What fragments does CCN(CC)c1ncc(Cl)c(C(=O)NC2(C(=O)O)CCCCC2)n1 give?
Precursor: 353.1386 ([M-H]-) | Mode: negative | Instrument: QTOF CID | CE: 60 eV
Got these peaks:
intense (30-100%) | 92.0264 186.0536 201.0792
moderate (5-30%) | 77.0150 105.0345 122.0704 150.1015 175.0612 186.0509
faint (0-5%) | 230.1164
